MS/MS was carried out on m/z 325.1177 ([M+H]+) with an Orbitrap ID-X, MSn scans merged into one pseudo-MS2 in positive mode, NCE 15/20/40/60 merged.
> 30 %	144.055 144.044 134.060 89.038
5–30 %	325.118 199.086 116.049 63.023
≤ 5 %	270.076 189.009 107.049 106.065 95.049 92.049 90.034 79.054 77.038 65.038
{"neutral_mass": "324.1110", "formula": "C18H16N2O4", "fragments": "144.044 C9H6NO+, 134.060 C8H8NO+, 116.049 C8H6N+", "groups": "amide, benzene ring, indole", "smiles": "Cc1cc(OC2CN(C(=O)c3ccc4[nH]ccc4c3)C2)cc(=O)o1"}
